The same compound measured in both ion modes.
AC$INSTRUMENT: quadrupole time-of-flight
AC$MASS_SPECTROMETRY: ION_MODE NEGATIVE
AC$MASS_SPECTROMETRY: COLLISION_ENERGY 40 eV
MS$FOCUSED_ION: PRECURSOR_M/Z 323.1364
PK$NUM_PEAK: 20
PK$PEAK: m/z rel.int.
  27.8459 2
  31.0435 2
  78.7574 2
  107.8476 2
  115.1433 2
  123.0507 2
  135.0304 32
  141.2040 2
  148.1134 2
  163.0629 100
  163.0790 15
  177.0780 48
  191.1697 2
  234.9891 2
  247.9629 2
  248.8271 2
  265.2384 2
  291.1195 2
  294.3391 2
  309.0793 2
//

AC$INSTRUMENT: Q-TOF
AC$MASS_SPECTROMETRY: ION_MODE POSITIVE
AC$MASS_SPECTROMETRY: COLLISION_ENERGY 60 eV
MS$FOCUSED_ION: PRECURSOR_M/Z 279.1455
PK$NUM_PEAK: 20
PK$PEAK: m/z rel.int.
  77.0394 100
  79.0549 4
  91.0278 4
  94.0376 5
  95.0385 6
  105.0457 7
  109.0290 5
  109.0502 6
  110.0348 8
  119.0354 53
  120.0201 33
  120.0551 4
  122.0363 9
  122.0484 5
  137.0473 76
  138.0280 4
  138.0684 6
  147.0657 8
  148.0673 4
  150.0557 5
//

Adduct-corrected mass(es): 278.1382 from 323.1364 as [M+HCOO]-; 278.1382 from 279.1455 as [M+H]+.
Proposed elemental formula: C13H18N4O3. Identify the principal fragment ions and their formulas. from the [M+H]+ precursor, 137.0473 C5H5N4O+; 120.0201 C5H2N3O+; 119.0354 C5H3N4+; 109.0502 C4H5N4+; 77.0394 C6H5+. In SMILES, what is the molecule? CCn1ncc2c(=O)n(CC(O)C3(O)CCC3)cnc21.
